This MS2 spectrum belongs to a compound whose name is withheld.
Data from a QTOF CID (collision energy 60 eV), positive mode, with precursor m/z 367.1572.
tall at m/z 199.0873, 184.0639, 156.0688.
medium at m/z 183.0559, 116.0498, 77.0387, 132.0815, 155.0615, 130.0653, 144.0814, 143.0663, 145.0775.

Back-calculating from [M+H]+, 367.1572 - 1.0073 yields a neutral mass of 366.1499 Da.
Mass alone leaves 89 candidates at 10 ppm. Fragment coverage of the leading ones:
C13H19FN10S +0.1 ppm, 100%
C20H19FN4O2 +2.0 ppm, 97%
C12H18N10O4 -3.6 ppm, 100%
C12H18N10O4 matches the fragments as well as C20H19FN4O2; still, the formula is C20H19FN4O2 (+2.0 ppm, RDBE 13).
Formulas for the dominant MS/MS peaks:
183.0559 C8H8FN2O2+, loss of C12H12N2
155.0615 C7H8FN2O+, loss of C13H12N2O
116.0498 C8H6N+, loss of C12H14FN3O2
77.0387 C6H5+, loss of C14H15FN4O2; phenyl
Formula C20H19FN4O2 - structure c1cccc(-n2ncc(C(=O)Nc3ccc(F)c(NC(C)=O)c3)c2CC)c1.
